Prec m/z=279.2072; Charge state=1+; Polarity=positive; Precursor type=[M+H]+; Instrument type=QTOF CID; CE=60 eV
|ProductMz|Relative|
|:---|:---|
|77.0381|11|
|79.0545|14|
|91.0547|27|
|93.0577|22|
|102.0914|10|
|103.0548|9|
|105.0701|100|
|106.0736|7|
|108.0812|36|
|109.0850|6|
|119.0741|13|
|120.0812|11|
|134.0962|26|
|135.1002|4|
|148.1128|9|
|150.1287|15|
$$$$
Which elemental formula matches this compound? C16H26N2O2. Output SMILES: O=C(CNC(CC)CO)Nc1c(C)cccc1C(C)C.
